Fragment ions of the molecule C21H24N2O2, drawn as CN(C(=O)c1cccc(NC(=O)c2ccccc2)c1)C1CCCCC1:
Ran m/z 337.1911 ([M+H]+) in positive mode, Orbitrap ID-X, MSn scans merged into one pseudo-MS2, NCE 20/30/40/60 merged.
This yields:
51.023:100(C4H3+) 77.038:97(C6H5+) 95.049:59(C6H7O+) 105.033:99(C7H5O+) 105.045:18 196.076:18(C13H10NO+) 224.071:77(C14H10NO2+) 337.191:12(C21H25N2O2+)
